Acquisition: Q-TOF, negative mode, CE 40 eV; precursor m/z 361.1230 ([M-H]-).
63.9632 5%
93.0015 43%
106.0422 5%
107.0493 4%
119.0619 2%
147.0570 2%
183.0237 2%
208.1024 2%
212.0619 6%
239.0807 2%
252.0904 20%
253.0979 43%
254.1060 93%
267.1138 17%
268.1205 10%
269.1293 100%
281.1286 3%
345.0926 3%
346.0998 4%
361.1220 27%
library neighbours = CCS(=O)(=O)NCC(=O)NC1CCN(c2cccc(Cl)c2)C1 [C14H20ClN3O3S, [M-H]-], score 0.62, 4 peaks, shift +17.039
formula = C18H22N2O4S
precursor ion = C18H21N2O4S-
fragments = 269.1293 C16H17N2O2-; 267.1138 C16H15N2O2-; 254.1060 C15H14N2O2-; 253.0979 C15H13N2O2-; 252.0904 C15H12N2O2-; 212.0619 C9H12N2O2S-; 93.0015 C2H5O2S-; 63.9632 O2S-
smiles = CCS(=O)(=O)Nc1ccc(NC(=O)c2ccc(C)c(OC)c2)cc1C
